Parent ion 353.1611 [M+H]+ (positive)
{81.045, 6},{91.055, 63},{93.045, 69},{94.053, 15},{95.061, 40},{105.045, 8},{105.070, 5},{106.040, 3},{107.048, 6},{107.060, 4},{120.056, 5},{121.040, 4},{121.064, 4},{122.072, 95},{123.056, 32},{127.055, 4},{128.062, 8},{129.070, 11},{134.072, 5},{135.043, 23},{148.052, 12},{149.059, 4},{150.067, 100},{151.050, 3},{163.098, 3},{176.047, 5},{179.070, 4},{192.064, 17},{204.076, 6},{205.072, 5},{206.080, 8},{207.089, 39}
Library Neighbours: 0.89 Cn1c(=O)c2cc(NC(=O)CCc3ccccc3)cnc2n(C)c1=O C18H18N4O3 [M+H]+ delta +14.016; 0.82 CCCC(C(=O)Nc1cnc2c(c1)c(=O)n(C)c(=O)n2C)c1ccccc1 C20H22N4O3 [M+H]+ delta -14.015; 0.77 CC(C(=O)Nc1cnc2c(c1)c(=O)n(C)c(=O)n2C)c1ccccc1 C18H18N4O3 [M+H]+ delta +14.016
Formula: C19H20N4O3
Groups: amide; benzene ring; pyridine; pyrimidine
Smiles: Cn1c(=O)c2cc(NC(=O)CCCc3ccccc3)cnc2n(C)c1=O
Instrument: Bruker timsTOF Pro 2
Collision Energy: 60 eV
Ccs: 182.3
